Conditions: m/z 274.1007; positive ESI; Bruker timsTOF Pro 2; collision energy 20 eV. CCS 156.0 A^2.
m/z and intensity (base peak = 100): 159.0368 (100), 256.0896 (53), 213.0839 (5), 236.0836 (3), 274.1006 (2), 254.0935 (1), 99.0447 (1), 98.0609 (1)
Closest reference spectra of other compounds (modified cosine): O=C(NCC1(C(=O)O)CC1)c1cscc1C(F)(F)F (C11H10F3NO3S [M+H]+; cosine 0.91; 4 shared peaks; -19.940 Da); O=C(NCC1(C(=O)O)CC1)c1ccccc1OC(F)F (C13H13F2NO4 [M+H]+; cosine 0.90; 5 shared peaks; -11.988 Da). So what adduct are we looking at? [M+H]+. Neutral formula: C11H13F2N3O3. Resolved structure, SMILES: Cn1ncc(C(=O)NCC2(C(=O)O)CC2)c1C(F)F.
